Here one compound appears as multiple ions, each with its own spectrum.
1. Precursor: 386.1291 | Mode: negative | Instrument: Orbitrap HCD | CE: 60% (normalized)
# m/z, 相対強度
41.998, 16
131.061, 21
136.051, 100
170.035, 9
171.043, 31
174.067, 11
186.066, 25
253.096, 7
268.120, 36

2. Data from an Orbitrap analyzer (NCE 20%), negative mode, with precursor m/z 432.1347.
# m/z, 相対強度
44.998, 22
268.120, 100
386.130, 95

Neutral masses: 387.1364 from 386.1291 as [M-H]-, 387.1365 from 432.1347 as [M+HCOO]-.
Formula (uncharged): C18H21N5O3S
Top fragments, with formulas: from the [M-H]- precursor, 268.120 C14H14N5O-; 136.051 C6H6N3O-; 131.061 C8H7N2-; 41.998 CNO-
Which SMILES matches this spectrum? Cc1nn(C2CCS(=O)(=O)C2)c(C)c1NC(=O)c1ccc2c(c1)ncn2C
